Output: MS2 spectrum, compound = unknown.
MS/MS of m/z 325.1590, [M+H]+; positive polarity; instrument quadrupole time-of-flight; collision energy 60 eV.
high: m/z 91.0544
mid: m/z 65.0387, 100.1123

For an [M+H]+ ion, the uncharged species has mass 325.1590 - 1.0073 = 324.1517 Da.
Elemental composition C16H24N2O3S (+3.0 ppm, RDBE 6), picked from 39 formulas within 10 ppm.
Peak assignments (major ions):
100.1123 C6H14N+, loss of C10H11NO3S
91.0544 C7H7+, loss of C9H18N2O3S
65.0387 C5H5+, loss of C11H20N2O3S
Observed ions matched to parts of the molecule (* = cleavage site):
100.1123 *N1CCCCC1C
91.0544 *c1cccc(C)c1
Pretty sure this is Cc1cccc(S(=O)(=O)NC(C)C(=O)N2CCCCC2C)c1 - formula checks out as C16H24N2O3S.
